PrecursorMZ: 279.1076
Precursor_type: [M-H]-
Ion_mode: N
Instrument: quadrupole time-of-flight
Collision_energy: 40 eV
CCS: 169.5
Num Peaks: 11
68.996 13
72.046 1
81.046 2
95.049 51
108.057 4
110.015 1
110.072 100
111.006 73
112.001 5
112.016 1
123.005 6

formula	C10H15F3N4O2
smiles	Cc1cc(NC(=O)NCCC(O)C(F)(F)F)n(C)n1
